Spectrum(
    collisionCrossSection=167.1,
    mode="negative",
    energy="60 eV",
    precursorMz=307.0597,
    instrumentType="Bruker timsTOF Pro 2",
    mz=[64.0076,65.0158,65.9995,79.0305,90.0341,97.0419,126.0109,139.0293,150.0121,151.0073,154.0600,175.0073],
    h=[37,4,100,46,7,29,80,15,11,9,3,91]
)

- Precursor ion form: [M-H]-
- Precursor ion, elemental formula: C13H12ClN4O3-
- Write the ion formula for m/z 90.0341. C6H4N-
- Proposed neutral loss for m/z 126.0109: C7H7N3O3
- Formula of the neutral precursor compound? C13H13ClN4O3
- Elucidated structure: N(C(=O)c1c(N)n(C)c(=O)n(C)c1=O)c1cccc(Cl)c1
- Which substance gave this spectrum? 6-amino-N-(3-chlorophenyl)-1,3-dimethyl-2,4-dioxo-1,2,3,4-tetrahydropyrimidine-5-carboxamide
